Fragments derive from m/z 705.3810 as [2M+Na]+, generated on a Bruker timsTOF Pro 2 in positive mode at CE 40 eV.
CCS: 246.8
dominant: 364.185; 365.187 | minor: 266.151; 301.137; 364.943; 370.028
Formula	C17H23N7O
Smiles	O=C(CCNc1ncccn1)N1CCC(c2nnc3n2CCC3)CC1
